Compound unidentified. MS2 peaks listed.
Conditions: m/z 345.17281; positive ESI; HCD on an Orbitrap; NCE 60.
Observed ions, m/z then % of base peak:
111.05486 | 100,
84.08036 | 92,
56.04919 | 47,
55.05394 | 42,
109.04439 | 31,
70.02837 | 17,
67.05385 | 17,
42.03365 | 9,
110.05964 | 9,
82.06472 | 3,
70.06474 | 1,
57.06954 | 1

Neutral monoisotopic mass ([M+H]+): 345.17281 - 1.0073 = 344.1655 Da
Taking C18H21FN4O2 from the 26 candidates at 5 ppm (+2.0 ppm error, RDBE 10).
Annotated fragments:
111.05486 C5H7N2O+, loss of C13H15FN2O
109.04439 C7H6F+, loss of C11H16N4O2; fluorobenzyl
84.08036 C5H10N+, loss of C13H12FN3O2; tetrahydropyridinium (piperidine type)
70.02837 C3H4NO+, loss of C15H18FN3O
67.05385 C5H7+, loss of C13H15FN4O2
56.04919 C3H6N+, loss of C15H16FN3O2
55.05394 C4H7+, loss of C14H15FN4O2
Structure: Cc1nccc(OC2CCN(C(=O)NCc3ccc(F)cc3)CC2)n1 (C18H21FN4O2).
